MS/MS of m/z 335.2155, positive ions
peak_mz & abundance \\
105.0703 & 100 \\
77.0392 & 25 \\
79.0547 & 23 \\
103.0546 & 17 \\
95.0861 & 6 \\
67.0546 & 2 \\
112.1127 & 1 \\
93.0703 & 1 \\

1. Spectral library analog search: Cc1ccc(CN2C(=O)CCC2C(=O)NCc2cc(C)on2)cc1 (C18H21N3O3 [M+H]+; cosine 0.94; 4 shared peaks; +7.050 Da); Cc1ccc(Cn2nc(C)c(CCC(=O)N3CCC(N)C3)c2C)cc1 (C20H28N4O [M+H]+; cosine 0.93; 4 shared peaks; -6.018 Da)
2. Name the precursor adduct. [M+H]+
3. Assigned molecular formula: C19H30N2OS
4. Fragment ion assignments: 105.0703 C8H9+; 79.0547 C6H7+; 77.0392 C6H5+
5. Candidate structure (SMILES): Cc1cccc(CSCC(=O)NC2CCC(CN(C)C)CC2)c1
6. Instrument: Bruker timsTOF Pro 2
7. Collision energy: 60 eV
8. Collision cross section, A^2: 190.2
